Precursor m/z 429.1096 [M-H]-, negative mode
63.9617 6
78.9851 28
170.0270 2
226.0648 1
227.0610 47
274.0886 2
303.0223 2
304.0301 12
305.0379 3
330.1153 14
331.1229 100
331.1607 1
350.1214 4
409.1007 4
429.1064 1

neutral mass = 430.1163
candidate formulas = C17H18N8O4S (-0.7 ppm), C18H24Cl2N4O4 (-1.4 ppm), C22H20F2N2O3S (+1.4 ppm), C20H22F4N2S2 (+1.9 ppm), C24H21ClF2O3 (+5.0 ppm); 133 CHNOPSFCl formulas within 5 ppm
formula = C22H20F2N2O3S
precursor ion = C22H19F2N2O3S-
smiles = Cc1ccccc1CN(c1ccc(C(=O)Nc2ccc(F)cc2F)cc1)S(C)(=O)=O
name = N-(2,4-difluorophenyl)-4-[(2-methylbenzyl)(methylsulfonyl)amino]benzamide
instrument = Orbitrap ID-X
collision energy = 30% (normalized)
